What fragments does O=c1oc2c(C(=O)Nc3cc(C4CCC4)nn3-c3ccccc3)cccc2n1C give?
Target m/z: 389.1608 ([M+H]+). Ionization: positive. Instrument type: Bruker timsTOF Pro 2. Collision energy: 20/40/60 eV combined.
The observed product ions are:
strong (>30%): 176.0353 [C9H6NO3+] 361.1306 [C20H17N4O3+] 389.1622 [C22H21N4O3+]
medium (5-30%): 120.0454 [C7H6NO+] 148.0404 [C8H6NO2+] 187.0878
weak (<5%): 92.0504 [C6H6N+]
Ion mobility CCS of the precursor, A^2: 194.0
